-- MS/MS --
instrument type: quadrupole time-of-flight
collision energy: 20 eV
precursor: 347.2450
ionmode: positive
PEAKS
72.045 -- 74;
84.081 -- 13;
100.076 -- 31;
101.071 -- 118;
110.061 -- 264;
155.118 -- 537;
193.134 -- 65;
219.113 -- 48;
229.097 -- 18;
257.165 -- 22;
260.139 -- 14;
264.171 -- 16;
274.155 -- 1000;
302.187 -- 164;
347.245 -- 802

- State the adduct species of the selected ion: [M+H]+
- Neutral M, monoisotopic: 346.2369
- State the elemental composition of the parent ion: C19H31N4O2+
- Calculated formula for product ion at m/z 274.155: C15H20N3O2+
- Molecular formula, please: C19H30N4O2
- Contained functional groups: amide; aniline nitrogen; urea; benzene ring; piperidine
- Identify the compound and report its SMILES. CCN(CC)C(=O)c1ccc(NC2CCN(C(=O)N(C)C)CC2)cc1
- Compound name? 4-{[4-(diethylcarbamoyl)phenyl]amino}-N,N-dimethylpiperidine-1-carboxamide
